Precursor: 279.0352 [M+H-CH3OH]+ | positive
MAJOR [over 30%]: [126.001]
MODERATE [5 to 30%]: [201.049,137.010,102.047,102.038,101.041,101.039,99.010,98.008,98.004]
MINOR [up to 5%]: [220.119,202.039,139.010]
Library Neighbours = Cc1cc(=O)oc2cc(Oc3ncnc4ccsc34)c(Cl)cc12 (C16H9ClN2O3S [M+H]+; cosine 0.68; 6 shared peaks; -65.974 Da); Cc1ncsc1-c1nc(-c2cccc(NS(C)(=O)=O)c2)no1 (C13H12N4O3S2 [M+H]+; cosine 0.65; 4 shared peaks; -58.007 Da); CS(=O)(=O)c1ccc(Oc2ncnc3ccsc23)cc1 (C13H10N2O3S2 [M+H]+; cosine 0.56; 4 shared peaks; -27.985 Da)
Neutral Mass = 310.0543
Formula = C14H15ClN2O2S
Fragments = 201.049 C11H9N2S+; 126.001 C5H4NOS+; 102.047 C8H6+; 101.039 C8H5+
Smiles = COCC(NC(=O)c1scnc1C)c1ccc(Cl)cc1
Instrument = Bruker timsTOF Pro 2
Collision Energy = 40 eV
Ccs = 162.5
